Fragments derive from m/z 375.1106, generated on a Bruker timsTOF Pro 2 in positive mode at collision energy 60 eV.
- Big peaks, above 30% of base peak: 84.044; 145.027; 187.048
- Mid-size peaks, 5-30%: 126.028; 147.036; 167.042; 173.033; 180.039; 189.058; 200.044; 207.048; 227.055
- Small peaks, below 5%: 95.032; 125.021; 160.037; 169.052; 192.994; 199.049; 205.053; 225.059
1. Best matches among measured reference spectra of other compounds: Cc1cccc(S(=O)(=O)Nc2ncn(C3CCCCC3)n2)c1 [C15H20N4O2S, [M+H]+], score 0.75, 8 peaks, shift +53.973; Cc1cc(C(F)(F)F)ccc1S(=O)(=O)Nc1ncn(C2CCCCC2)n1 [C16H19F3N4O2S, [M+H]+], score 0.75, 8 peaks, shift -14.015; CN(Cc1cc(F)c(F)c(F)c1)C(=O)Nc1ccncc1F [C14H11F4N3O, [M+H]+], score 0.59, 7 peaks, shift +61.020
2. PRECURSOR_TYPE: [M+H]+
3. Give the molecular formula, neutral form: C15H17F3N4O2S
4. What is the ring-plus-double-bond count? 8
5. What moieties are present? sulfonamide; benzene ring; trifluoromethyl
6. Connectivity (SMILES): O=S(=O)(Nc1ncn(C2CCCCC2)n1)c1cccc(C(F)(F)F)c1
